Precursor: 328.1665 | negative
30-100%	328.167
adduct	[M-H]-
formula	C18H23N3O3
instrument	Orbitrap ID-X
collision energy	NCE 20%
